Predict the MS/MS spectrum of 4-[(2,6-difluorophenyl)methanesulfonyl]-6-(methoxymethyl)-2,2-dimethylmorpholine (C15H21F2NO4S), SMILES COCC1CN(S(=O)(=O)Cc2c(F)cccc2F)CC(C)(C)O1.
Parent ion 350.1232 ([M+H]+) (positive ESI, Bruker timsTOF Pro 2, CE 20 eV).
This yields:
84.0810 [13] (C5H10N+)
86.0959 [13] (C5H12N+)
127.0356 [100] (C7H5F2+)
158.1184 [26] (C8H16NO2+)
159.1251 [94] (C8H17NO2+)
286.1472 [13]
286.1624 [99]
287.1581 [11]
Ion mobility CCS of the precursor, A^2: 170.8
